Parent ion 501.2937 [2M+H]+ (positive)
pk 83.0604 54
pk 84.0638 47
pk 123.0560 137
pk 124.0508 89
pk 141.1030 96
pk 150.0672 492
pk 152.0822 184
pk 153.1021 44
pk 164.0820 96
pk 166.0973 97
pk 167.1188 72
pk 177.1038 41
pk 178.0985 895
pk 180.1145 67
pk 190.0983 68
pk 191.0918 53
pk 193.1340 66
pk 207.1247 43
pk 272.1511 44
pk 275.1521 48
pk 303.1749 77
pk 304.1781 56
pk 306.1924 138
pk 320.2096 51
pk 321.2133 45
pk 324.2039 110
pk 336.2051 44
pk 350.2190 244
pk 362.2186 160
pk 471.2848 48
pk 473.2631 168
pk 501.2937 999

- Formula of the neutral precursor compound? C12H18N4O2
- Exercise: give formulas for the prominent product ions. 178.0985 C9H12N3O+; 166.0973 C8H12N3O+; 152.0822 C7H10N3O+; 150.0672 C7H8N3O+; 123.0560 C6H7N2O+
- Inferred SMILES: CCOc1cc(N2CC(NC3COC3)C2)ncn1
- Instrument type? Bruker timsTOF Pro 2
- Collision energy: 40 eV
- Collision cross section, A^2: 216.6
